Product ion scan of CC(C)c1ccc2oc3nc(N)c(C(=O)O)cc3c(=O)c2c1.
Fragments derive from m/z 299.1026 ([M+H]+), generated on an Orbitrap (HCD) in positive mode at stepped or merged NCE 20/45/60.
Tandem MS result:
medium: m/z 196.0392	213.0655	214.0497	223.0625	238.0851	239.0447	244.0964	253.0966	256.0962	257.0550
large: m/z 281.0917	299.1025
